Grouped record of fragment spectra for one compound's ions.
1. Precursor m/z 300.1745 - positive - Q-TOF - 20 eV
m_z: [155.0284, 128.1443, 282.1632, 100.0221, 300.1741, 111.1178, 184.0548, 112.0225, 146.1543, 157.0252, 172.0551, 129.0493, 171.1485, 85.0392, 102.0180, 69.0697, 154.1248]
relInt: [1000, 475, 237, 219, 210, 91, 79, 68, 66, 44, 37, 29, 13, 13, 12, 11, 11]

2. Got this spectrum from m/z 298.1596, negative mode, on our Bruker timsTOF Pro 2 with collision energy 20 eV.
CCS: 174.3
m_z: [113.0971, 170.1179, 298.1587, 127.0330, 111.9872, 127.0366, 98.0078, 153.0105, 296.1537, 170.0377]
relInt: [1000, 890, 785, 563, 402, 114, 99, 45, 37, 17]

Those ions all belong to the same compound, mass 299.1672 from 300.1745 as [M+H]+; 299.1669 from 298.1596 as [M-H]-.
Give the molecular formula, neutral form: C14H25N3O2S. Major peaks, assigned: from the [M-H]- precursor, 170.1179 C9H16NO2-, 127.0330 C5H7N2S-, 113.0971 C7H13O-, 98.0078 C4H4NS-. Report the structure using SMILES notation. Cc1ncc(CNC(=O)NCC(C)(C)C(O)C(C)C)s1.
